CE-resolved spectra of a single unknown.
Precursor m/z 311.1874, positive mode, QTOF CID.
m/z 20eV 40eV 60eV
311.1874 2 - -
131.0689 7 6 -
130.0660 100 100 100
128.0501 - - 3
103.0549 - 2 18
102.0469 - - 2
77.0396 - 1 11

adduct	[M+H]+
fragments	130.0660 C9H8N+; 77.0396 C6H5+
formula	C18H22N4O
smiles	c1ccc2cc[nH]c2c1CNC1CC(Cn2cccn2)CC1O
